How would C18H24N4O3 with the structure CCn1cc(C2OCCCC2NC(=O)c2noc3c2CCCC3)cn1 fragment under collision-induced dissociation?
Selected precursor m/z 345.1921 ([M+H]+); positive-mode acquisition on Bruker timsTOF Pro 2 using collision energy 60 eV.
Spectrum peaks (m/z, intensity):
Dominant | 81.0453 [C4H5N2+]	109.0765 [C6H9N2+]	123.0923 [C7H11N2+]
Intermediate | 95.0606 [C5H7N2+]	96.0814 [C6H10N+]	97.0765 [C5H9N2+]	123.0559 [C6H7N2O+]	150.0555 [C8H8NO2+]	150.0790 [C8H10N2O+]	151.0872 [C8H11N2O+]	179.1186 [C10H15N2O+]
Minor | 80.0496 [C5H6N+]	106.0652 [C7H8N+]	124.0764 [C7H10NO+]	135.0927 [C8H11N2+]	137.0712 [C7H9N2O+]
Collision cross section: 186.1
